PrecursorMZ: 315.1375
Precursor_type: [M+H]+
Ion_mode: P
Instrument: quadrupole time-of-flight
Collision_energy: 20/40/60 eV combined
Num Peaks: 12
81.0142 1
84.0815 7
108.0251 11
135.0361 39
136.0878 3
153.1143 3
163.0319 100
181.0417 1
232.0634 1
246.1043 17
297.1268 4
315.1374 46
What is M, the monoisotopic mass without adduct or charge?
314.1291
Formula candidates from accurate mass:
C14H19F5O2 (-0.9 ppm), C15H15FN6O (+3.5 ppm), C8H23N6O3PS (+3.9 ppm), C17H21F3S (-4.4 ppm), C13H25Cl2FN2O (-8.2 ppm); 48 CHNOPSFCl formulas within 10 ppm
MolecularFormula:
C15H15FN6O
Report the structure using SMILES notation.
O=C(c1cc(F)cc2[nH]cnc12)N1CCCCC1c1nc[nH]n1
Q: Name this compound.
6-fluoro-4-[2-(1H-1,2,4-triazol-3-yl)piperidine-1-carbonyl]-1H-1,3-benzodiazole
